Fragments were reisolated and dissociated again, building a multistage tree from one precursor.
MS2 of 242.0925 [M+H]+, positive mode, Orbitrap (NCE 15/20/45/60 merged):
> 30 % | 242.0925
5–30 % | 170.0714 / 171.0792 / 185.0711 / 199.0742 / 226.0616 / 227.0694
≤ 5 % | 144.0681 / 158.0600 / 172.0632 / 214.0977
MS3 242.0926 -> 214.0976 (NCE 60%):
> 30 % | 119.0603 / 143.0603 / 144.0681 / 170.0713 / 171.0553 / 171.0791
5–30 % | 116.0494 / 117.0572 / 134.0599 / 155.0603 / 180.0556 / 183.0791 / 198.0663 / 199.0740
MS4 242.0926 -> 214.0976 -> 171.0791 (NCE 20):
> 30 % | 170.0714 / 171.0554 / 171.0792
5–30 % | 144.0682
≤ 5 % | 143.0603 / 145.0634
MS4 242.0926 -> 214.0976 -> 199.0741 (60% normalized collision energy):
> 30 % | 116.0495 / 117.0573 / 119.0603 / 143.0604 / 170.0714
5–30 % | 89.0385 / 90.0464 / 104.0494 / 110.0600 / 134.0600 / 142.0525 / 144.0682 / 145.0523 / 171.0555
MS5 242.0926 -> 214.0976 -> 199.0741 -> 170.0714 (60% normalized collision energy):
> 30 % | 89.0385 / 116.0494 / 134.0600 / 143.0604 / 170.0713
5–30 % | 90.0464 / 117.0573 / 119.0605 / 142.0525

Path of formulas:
C13H12N3O2+ -(CO)-> C12H12N3O+ -(C2H3O)-> C10H9N3+
C13H12N3O2+ -(CO)-> C12H12N3O+ -(CH3)-> C11H9N3O+ -(CHO)-> C10H8N3+
FORMULA: C13H11N3O2
CLASS: Indolines
SMILES: COc1ccc2c(c1)C(=Cc1cnc[nH]1)C(=O)N2
